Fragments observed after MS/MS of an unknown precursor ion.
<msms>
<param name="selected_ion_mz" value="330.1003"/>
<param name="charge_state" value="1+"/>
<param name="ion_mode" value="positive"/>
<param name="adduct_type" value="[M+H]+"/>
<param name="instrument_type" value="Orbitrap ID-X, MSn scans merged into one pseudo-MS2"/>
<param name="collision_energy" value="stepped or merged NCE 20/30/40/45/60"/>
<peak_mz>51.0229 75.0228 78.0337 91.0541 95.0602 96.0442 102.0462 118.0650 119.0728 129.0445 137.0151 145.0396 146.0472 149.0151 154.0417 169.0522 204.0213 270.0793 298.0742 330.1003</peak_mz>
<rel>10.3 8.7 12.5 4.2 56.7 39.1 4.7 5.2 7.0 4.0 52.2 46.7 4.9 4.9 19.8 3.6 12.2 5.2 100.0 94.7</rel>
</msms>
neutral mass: 329.0931
neutral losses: CH4O (methanol) to 298.0742
formula: C17H16ClN3O2
groups: methoxy, benzene ring, pyridine, pyrimidine, aryl chloride
smiles: COC(CNc1cc(=O)n2ccccc2n1)c1ccccc1Cl
name: 2-{[2-(2-chlorophenyl)-2-methoxyethyl]amino}-4H-pyrido[1,2-a]pyrimidin-4-one
